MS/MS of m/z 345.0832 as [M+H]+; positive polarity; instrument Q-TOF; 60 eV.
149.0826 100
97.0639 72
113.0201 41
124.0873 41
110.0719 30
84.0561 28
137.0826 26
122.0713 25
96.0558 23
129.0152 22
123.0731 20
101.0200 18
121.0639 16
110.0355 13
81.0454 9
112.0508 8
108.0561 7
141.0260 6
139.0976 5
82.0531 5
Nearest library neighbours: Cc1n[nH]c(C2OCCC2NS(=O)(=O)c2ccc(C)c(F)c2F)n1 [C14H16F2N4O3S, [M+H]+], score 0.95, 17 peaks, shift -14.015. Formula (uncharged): C13H14F2N4O3S. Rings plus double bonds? 8. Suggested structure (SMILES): C1COC(c2nc(C)n[nH]2)C1NS(=O)(=O)c1ccc(F)cc1F.
